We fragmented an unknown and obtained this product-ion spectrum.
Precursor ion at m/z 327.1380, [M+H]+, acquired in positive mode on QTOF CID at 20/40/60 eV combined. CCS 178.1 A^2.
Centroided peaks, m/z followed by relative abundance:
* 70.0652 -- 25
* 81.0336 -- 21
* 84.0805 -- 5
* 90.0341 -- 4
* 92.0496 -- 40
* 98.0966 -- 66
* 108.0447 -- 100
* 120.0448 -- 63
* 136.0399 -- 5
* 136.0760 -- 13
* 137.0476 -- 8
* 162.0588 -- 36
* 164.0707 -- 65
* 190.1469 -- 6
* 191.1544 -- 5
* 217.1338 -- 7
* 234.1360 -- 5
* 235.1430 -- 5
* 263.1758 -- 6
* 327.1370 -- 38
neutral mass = 326.1300
precursor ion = C15H23N2O4S+
formula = C15H22N2O4S
rdbe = 6
groups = ester; aniline nitrogen; sulfonamide; benzene ring
smiles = CCOC(=O)c1ccc(NS(=O)(=O)N2CCCCCC2)cc1
